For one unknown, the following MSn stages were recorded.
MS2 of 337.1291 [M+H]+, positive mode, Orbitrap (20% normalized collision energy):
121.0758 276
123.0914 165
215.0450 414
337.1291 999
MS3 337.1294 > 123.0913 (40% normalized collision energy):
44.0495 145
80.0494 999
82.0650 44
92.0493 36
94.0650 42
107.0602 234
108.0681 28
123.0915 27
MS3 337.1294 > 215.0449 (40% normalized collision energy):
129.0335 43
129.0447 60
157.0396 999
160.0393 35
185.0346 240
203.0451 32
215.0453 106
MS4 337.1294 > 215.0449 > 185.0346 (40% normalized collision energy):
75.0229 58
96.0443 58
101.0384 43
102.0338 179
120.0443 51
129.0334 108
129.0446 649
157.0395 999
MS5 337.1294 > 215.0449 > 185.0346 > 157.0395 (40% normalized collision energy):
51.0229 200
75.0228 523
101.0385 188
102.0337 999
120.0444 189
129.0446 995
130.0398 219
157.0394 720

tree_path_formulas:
C18H17N4O3+ -(C11H6N2O3)-> C7H11N2+
C18H17N4O3+ -(C7H10N2)-> C11H7N2O3+ -(CH2O)-> C10H5N2O2+ -(CO)-> C9H5N2O+
- Neutral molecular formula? C18H16N4O3
- Can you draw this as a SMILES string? CN(Cc1ccncc1)C(=O)c1cn[nH]c1-c1ccc2c(c1)OCO2
- Name: 5-(1,3-dioxaindan-5-yl)-N-methyl-N-[(pyridin-4-yl)methyl]-1H-pyrazole-4-carboxamide
